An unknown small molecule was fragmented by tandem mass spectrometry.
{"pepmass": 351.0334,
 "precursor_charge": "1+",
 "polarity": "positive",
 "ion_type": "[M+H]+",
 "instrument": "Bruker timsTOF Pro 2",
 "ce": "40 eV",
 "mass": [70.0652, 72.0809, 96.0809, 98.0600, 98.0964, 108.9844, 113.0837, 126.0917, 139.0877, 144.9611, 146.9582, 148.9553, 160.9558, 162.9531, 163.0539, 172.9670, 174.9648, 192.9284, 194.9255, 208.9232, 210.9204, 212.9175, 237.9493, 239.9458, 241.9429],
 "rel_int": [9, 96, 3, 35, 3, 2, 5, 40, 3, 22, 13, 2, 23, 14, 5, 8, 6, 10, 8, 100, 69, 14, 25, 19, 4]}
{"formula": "C13H16Cl2N2O3S", "name": "2,6-dichloro-N-[3-oxo-3-(pyrrolidin-1-yl)propyl]benzene-1-sulfonamide", "smiles": "O=C(CCNS(=O)(=O)c1c(Cl)cccc1Cl)N1CCCC1"}
